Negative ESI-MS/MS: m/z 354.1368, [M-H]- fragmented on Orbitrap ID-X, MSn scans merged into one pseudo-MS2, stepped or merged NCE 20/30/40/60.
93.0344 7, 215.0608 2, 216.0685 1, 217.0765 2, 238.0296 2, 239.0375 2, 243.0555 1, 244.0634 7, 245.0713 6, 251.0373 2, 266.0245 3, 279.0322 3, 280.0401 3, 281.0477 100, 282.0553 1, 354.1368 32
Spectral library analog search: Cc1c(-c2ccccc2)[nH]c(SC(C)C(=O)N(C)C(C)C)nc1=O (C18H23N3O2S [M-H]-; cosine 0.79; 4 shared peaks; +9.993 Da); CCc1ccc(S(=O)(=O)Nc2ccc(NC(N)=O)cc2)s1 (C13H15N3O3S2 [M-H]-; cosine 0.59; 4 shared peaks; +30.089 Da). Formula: C20H22ClN3O. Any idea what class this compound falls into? Aminoquinolines and derivatives. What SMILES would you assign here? CCN(CC)Cc1cc(Nc2ccnc3cc(Cl)ccc23)ccc1O. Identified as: amodiaquine.
